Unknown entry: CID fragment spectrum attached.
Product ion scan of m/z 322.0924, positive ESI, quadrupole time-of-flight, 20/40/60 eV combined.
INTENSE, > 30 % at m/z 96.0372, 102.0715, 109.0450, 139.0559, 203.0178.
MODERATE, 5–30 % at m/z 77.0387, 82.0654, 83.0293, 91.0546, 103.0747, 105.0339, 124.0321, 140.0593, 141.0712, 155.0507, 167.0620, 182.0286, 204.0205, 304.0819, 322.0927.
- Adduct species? [M+H]+
- How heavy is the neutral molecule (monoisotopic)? 321.0846
- Formula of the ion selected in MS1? C13H18F2NO4S+
- Which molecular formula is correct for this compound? C13H17F2NO4S
- From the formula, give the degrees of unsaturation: 5
- SMILES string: COc1ccc(S(=O)(=O)N2CC(F)CC2CO)c(C)c1F
